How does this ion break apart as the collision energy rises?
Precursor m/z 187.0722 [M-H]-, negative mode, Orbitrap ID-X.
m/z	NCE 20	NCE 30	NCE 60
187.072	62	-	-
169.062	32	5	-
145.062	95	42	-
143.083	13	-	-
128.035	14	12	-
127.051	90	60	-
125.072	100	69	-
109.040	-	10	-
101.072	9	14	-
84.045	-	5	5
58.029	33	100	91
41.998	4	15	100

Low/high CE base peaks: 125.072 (C6H9N2O-) / 41.998 (CNO-).
fragments: 169.062 C7H9N2O3-, 145.062 C5H9N2O3-, 143.083 C6H11N2O2-, 128.035 C5H6NO3-, 127.051 C5H7N2O2-, 125.072 C6H9N2O-, 109.040 C5H5N2O-, 101.072 C4H9N2O-
formula: C7H12N2O4
class: Carboxylic acids and derivatives / Amino acids, peptides, and analogues
np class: Amino acids and Peptides > Small peptides > Dipeptides
name: N-Acetyl-L-glutamine
smiles: CC(=O)NC(CCC(N)=O)C(=O)O
